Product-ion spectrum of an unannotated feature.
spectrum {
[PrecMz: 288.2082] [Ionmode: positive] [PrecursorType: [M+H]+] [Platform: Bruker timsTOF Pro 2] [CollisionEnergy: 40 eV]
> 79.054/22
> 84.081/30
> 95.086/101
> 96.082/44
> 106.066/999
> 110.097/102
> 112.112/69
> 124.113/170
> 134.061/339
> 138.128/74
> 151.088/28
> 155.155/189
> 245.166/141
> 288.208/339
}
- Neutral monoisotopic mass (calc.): 287.1998
- Identify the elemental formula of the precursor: C17H26N3O+
- Which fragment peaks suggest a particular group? 84.081 = tetrahydropyridinium (piperidine type)
- Best-fit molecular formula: C17H25N3O
- Calc. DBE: 7
- What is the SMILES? CN1CCC2C(CCCN2C(=O)CCc2ccncc2)C1
